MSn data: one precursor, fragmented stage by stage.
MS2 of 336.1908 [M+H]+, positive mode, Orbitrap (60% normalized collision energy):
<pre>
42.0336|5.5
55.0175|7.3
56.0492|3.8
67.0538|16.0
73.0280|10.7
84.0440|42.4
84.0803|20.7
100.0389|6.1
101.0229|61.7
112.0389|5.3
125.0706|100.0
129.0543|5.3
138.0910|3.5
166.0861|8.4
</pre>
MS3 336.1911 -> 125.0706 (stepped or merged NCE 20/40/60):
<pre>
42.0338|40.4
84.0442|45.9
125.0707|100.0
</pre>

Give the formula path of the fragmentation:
C17H26N3O4+ -(C11H17NO3)-> C6H9N2O+
{"formula": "C17H25N3O4", "smiles": "c1c(C)nc(C)nc1OC1CCN(C(=O)CCC(=O)OCC)CC1"}
